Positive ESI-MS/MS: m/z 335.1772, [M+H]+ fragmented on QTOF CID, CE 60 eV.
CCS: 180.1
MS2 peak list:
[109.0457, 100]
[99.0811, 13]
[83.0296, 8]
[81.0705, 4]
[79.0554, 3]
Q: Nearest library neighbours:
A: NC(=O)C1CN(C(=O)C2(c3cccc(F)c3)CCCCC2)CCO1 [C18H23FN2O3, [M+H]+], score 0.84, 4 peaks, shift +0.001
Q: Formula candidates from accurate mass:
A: C18H23FN2O3 (+2.0 ppm), C16H28FO4P (-3.0 ppm), C12H24FN6O2P (+5.0 ppm); 39 CHNOPSFCl formulas within 10 ppm
Q: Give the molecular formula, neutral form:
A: C18H23FN2O3
Q: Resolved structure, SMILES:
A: CC1(C(=O)NC2CCN(Cc3ccc(F)cc3)C2=O)CCCOC1
Q: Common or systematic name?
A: N-{1-[(4-fluorophenyl)methyl]-2-oxopyrrolidin-3-yl}-3-methyloxane-3-carboxamide
